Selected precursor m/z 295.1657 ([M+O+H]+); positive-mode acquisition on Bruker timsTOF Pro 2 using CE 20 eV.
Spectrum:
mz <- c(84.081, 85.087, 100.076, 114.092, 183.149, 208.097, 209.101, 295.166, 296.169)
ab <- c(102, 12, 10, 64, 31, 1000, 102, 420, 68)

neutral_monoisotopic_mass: 278.1630. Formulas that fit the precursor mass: C15H22N2O3 (+1.7 ppm), C9H23N6O2P (+5.4 ppm), C15H25ClF2 (+8.0 ppm), C15H22F4 (-8.1 ppm); 12 CHNOPSFCl formulas within 10 ppm. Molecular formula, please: C15H22N2O3. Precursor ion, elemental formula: C15H23N2O4+. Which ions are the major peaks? 208.097 C11H14NO3+, 183.149 C10H19N2O+, 114.092 C6H12NO+, 84.081 C5H10N+. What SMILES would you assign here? COC1CC(CN2CCCC2)N(C(=O)c2ccco2)C1.
